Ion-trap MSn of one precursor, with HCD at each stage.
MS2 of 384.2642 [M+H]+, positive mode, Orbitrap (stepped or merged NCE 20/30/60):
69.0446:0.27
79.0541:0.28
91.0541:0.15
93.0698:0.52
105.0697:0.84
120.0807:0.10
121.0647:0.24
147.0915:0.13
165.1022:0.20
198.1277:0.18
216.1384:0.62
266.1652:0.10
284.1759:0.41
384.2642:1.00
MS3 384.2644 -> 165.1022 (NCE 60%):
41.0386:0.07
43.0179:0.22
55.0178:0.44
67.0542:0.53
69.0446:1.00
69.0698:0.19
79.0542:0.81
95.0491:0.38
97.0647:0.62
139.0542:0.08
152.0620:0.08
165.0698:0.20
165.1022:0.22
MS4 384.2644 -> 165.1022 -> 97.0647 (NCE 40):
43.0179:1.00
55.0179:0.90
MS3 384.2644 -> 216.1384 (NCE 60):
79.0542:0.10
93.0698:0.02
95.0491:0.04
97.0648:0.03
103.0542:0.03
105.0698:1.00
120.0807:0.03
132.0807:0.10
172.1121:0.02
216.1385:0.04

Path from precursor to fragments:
C23H34N3O2+ -(C14H21NO)-> C9H13N2O+ -(C3H4N2)-> C6H9O+
C23H34N3O2+ -(C9H16N2O)-> C14H18NO+
Proposed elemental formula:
C23H33N3O2
Best-matching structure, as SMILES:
OC1CC(Cn2cccn2)CC1NCc1ccccc1COC1CCCCC1
